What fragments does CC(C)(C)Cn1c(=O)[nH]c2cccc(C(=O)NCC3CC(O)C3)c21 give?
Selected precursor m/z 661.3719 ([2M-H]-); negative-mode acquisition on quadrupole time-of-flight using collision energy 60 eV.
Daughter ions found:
133.041 9
185.108 6
203.119 11
286.157 3
330.182 100
CCS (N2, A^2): 247.8
